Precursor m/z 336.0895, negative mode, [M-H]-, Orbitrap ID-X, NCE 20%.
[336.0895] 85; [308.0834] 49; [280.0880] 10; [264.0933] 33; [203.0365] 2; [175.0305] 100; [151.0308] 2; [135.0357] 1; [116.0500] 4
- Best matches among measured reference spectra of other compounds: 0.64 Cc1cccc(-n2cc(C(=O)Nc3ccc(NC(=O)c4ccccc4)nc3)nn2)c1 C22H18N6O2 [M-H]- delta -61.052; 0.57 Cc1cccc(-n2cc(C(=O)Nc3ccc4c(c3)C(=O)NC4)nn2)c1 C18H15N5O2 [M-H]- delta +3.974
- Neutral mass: 337.0975
- MolecularFormula: C17H12FN5O2
- Groups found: amide, benzene ring, aryl fluoride
- Common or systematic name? 7-FLUORO-N-(2-METHYLPHENYL)-4-OXO-4H,5H-[1,2,3]TRIAZOLO[1,5-A]QUINOXALINE-3-CARBOXAMIDE
- Write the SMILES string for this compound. Cc1ccccc1NC(=O)c1nnn2c1c(=O)[nH]c1cc(F)ccc12
